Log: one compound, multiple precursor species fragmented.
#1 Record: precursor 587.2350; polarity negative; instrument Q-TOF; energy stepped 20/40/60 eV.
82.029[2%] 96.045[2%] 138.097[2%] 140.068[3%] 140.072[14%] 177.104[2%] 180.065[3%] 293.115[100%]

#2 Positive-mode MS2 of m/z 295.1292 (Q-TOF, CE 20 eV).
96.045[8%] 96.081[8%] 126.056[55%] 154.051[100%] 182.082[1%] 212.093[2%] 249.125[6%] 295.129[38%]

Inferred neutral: 294.1211 from 587.2350 as [2M-H]-, 294.1219 from 295.1292 as [M+H]+
Formula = C14H18N2O5
Fragments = from the [2M-H]- precursor, 293.115 C14H17N2O5-; 180.065 C9H10NO3-; 140.072 C7H10NO2-
Smiles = Cc1cc(COCC(=O)N2C3CCC(C3)C2C(=O)O)no1
Name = (1R,3S,4S)-2-{2-[(5-methyl-1,2-oxazol-3-yl)methoxy]acetyl}-2-azabicyclo[2.2.1]heptane-3-carboxylic acid
